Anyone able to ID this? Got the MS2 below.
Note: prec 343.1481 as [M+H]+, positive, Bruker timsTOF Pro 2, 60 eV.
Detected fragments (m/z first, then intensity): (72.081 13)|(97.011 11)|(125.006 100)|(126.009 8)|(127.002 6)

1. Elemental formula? C19H22N2O2S
2. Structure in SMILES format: Cc1ccsc1C(=O)NC(Cc1ccccc1)C(=O)N1CCCC1
